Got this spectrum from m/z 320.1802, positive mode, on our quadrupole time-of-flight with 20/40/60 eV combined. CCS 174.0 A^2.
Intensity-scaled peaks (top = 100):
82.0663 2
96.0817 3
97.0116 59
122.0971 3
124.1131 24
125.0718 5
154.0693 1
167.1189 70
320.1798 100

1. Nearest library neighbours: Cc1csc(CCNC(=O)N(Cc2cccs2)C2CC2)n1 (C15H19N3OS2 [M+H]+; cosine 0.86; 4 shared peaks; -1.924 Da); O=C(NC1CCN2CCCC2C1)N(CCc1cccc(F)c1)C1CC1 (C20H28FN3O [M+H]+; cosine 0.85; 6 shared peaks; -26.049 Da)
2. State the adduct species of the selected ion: [M+H]+
3. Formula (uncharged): C17H25N3OS
4. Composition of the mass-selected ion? C17H26N3OS+
5. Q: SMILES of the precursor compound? C=CCN1CCC(NC(=O)N(Cc2cccs2)C2CC2)CC1
